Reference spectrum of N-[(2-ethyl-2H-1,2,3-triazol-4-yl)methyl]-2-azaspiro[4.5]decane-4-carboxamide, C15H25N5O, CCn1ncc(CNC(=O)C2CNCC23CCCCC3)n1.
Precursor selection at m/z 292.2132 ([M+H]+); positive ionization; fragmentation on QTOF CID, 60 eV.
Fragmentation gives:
67.0555; 8% / 77.0398; 12% / 79.0554; 15% / 81.0713; 14% / 82.0409; 16% / 91.0552; 32% / 93.0711; 24% / 95.0866; 100% / 109.1019; 21% / 110.0721; 21% /
112.1132; 12% / 138.1288; 24%
